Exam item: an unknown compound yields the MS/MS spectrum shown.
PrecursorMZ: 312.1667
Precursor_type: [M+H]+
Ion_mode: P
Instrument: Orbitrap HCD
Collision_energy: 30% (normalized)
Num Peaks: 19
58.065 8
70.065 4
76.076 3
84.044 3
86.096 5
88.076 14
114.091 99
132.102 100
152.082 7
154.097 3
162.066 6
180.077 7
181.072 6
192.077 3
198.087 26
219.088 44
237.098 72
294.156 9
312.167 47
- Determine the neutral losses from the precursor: H2O (water) to 294.156
- What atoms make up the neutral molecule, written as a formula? C13H21N5O4
- Assigned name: Xanthinol
- Deduced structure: CN(CCO)CC(O)Cn1cnc2c1c(=O)n(C)c(=O)n2C
